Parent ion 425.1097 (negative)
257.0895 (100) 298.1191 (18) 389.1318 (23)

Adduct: [M+Cl]-
Neutral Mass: 390.1400
Candidate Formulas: C15H18N8O5 (+0.7 ppm), C20H26ClF3S (+1.8 ppm), C12H22ClF3N6O3 (+2.3 ppm); 69 CHNOPSFCl formulas within 5 ppm
Formula: C15H18N8O5
Neutral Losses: ClH (hydrogen chloride) to 389.1318
Smiles: CNC(=O)c1cnn(-c2nc(N)c3ncn(C4OC(CO)C(O)C4O)c3n2)c1
Name: Regadenoson
Instrument: Orbitrap ID-X
Collision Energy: NCE 30%
